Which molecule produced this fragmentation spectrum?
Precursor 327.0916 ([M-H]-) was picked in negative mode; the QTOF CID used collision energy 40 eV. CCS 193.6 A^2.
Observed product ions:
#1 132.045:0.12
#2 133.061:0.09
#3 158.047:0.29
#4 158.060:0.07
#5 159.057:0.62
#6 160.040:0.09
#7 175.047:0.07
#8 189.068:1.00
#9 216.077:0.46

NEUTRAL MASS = 328.0990
PRECURSOR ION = C15H17ClFN2O3-
FRAGMENTS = 160.040 C9H6NO2-; 159.057 C6H8FN2O2-; 158.060 C10H8NO-; 132.045 C8H6NO-
FORMULA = C15H18ClFN2O3
RDBE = 7
GROUPS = amide, benzene ring, pyrrolidine, aryl chloride
SMILES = C1C(F)CC(C(N)=O)N1C(=O)Cc1cccc(Cl)c1OCC
